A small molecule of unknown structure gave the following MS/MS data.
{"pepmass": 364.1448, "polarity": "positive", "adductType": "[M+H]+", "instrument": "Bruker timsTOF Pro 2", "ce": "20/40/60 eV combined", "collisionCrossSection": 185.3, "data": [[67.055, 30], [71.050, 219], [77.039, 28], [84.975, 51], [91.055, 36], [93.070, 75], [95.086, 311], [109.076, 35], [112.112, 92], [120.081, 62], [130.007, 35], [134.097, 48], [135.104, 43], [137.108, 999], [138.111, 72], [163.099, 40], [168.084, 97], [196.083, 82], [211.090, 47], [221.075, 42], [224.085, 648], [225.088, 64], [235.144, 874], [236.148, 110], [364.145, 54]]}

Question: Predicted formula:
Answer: C16H21N5O3S
Question: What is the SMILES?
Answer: n1oc(C2CCCO2)nc1C1(NC(=O)c2csnn2)CCCCCC1
